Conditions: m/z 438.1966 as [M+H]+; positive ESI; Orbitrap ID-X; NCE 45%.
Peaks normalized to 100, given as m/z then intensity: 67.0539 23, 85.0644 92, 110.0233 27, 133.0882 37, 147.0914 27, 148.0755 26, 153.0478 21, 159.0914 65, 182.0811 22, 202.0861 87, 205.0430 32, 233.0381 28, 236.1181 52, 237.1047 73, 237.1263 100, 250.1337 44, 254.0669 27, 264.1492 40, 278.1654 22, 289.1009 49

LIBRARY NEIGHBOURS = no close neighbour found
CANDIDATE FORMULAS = C23H27N5O2S (+1.8 ppm), C13H34ClFN7O2PS (-2.7 ppm), C22H29ClF5N (-3.5 ppm), C19H27N5O7 (-3.9 ppm), C15H23F4N9O2 (-4.0 ppm); 76 CHNOPSFCl formulas within 5 ppm
FORMULA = C23H27N5O2S
CLASS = Benzene and substituted derivatives / Sulfanilides
SMILES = CCCn1c(CCc2cccc(NS(=O)(=O)c3cnn(CC)c3)c2)nc2ccccc21
NAME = 1-ETHYL-N-{3-[2-(1-PROPYL-1H-1,3-BENZODIAZOL-2-YL)ETHYL]PHENYL}-1H-PYRAZOLE-4-SULFONAMIDE
